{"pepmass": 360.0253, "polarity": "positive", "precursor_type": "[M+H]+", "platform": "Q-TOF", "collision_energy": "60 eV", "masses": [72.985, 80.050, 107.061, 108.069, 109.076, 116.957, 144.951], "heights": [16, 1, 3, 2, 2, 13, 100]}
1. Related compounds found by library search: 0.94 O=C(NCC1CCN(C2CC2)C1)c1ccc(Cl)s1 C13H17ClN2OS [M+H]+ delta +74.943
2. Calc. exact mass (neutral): 359.0165
3. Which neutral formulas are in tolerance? C14H9F4N3S2 (+1.7 ppm), C13H14ClN3O3S2 (+4.2 ppm), C17H10ClNO6 (-4.6 ppm), C10H12ClF2N3O5S (+7.2 ppm); 147 CHNOPSFCl formulas within 10 ppm
4. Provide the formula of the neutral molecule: C13H14ClN3O3S2
5. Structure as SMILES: Cn1cc(C2CS(=O)(=O)CCN2C(=O)c2ccc(Cl)s2)cn1
